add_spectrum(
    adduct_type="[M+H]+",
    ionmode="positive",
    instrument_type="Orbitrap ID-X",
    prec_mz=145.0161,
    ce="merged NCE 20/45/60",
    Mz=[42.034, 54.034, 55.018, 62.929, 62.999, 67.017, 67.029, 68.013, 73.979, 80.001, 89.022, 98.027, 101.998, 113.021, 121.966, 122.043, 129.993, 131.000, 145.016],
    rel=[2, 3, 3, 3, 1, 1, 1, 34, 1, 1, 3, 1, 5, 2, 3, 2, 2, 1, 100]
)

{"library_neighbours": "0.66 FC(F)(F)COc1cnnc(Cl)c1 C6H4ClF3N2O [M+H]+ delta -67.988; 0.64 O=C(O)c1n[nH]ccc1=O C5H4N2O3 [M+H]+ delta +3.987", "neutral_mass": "144.0090", "formula": "C5H5ClN2O", "smiles": "COc1cnnc(Cl)c1", "name": "3-CHLORO-5-METHOXYPYRIDAZINE"}
